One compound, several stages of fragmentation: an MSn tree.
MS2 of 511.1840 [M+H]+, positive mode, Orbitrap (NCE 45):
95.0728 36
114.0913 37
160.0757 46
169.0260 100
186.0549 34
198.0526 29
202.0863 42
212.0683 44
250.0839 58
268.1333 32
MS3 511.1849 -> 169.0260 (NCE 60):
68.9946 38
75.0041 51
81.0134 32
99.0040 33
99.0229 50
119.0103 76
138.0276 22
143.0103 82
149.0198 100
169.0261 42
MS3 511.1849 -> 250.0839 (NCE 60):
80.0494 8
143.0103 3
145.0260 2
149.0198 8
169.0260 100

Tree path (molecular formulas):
C28H26F3N2O4+ -(C19H22N2O4)-> C9H4F3+
C28H26F3N2O4+ -(C14H15NO4)-> C14H11F3N+
Formula: C28H25F3N2O4. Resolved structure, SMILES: C(CC(=O)c1ccnc2ccc(OC)cc12)C1CCN(CC#Cc2cc(F)cc(F)c2F)CC1C(=O)O.
